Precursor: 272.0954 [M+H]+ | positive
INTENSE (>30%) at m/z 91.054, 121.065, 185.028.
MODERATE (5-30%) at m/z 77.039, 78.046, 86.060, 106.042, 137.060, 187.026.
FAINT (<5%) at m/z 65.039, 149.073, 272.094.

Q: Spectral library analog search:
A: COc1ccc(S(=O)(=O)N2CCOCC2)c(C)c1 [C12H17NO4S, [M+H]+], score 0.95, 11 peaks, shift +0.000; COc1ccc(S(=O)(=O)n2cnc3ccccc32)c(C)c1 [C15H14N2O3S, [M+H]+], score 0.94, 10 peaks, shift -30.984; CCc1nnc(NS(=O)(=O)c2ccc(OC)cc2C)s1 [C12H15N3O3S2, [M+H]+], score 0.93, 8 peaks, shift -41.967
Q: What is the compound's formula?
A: C12H17NO4S
Q: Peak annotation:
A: 185.028 C8H9O3S+; 121.065 C8H9O+; 91.054 C7H7+; 78.046 C6H6+; 77.039 C6H5+
Q: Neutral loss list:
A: C4H9NO (morpholine) to 185.028
Q: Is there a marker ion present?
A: 77.039 = phenyl
Q: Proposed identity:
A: 4-(2-methoxy-4-methylbenzenesulfonyl)morpholine
Q: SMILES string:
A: COc1cc(C)ccc1S(=O)(=O)N1CCOCC1
Q: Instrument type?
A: Bruker timsTOF Pro 2
Q: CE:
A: stepped 20/40/60 eV
Q: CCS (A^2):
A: 154.1
